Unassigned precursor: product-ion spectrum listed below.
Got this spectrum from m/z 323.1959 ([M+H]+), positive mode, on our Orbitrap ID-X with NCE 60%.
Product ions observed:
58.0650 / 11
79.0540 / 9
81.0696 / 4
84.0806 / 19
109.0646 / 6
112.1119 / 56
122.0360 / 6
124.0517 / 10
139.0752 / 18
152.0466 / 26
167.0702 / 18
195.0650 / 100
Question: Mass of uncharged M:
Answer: 322.1893
Question: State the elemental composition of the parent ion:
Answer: C17H27N2O4+
Question: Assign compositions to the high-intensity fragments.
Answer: 195.0650 C10H11O4+; 167.0702 C9H11O3+; 152.0466 C8H8O3+; 139.0752 C8H11O2+; 124.0517 C7H8O2+; 112.1119 C7H14N+; 84.0806 C5H10N+; 58.0650 C3H8N+
Question: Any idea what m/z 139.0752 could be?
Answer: C8H11O2+
Question: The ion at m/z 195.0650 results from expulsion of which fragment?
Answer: C7H16N2
Question: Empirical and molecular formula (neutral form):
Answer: C17H26N2O4
Question: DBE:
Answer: 6
Question: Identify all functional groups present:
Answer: amide, methoxy, tertiary amine, benzene ring, pyrrolidine
Question: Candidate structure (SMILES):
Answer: CCN1CCCC1CNC(=O)c1cc(OC)c(OC)c(OC)c1
